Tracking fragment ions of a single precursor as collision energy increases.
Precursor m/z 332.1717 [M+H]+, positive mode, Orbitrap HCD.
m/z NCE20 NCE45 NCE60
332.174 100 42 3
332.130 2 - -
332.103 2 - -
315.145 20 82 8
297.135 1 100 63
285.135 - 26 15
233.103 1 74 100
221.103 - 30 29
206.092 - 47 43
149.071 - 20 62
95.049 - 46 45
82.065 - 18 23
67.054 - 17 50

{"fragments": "315.145 C16H19N4O3+, 297.135 C16H17N4O2+, 285.135 C15H17N4O2+, 233.103 C11H13N4O2+, 221.103 C10H13N4O2+, 206.092 C10H12N3O2+, 95.049 C6H7O+, 82.065 C5H8N+", "formula": "C16H21N5O3", "smiles": "Cc1cnc2c(c1N1CCC(C(N)=O)CC1)c(=O)n(C)c(=O)n2C"}
